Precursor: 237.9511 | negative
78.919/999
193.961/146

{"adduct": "[M-H]-", "formula": "C9H6BrNO2", "smiles": "O=C(O)c1c[nH]c2cc(Br)ccc12", "instrument": "Orbitrap ID-X", "collision_energy": "60% (normalized)"}
